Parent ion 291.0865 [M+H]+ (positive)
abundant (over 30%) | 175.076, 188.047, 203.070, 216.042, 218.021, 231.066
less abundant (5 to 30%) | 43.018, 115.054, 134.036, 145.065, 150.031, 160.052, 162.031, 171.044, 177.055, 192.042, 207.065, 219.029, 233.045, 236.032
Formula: C15H14O6
Smiles: C1C(=O)c2c(cc3cc(O)cc(OC)c3c2O)OC1(C)O
Name: O8-Demethylfonsecin B
Main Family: Trichocomaceae
Instrument: Orbitrap ID-X
Collision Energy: NCE 60%
